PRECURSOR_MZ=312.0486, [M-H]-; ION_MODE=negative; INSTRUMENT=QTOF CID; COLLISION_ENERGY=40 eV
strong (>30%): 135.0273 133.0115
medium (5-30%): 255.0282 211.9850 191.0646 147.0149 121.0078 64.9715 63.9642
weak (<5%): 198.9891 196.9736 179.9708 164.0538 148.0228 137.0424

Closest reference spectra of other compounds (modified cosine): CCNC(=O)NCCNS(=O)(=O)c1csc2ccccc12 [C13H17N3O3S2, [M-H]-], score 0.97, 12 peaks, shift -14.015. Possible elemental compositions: C10H9F2N7OS (+0.5 ppm), C12H15N3O3S2 (+1.3 ppm), C11H20ClNO3S2 (-4.6 ppm), C12H9F6NO2 (+6.8 ppm), C12H15F4NS2 (-7.4 ppm); 65 CHNOPSFCl formulas within 10 ppm. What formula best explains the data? C12H15N3O3S2. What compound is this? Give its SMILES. CNC(=O)NCCNS(=O)(=O)c1csc2ccccc12.
